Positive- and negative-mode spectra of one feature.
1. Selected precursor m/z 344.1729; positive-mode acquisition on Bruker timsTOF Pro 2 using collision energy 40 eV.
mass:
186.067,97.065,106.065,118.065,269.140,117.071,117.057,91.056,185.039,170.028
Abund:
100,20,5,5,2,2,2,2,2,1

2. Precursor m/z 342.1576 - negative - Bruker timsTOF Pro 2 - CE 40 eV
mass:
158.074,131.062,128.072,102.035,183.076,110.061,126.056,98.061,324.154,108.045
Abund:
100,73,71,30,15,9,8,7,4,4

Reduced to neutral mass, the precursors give 343.1656 from 344.1729 as [M+H]+, 343.1649 from 342.1576 as [M-H]-.
What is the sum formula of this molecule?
C17H21N5O3
What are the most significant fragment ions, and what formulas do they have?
from the [M-H]- precursor, 183.076 C8H11N2O3-, 158.074 C9H8N3-, 128.072 C6H10NO2-, 126.056 C6H8NO2-, 110.061 C6H8NO-
Output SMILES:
Cc1nn(-c2ccccc2)nc1C(=O)NCC1(C(N)=O)CCOCC1
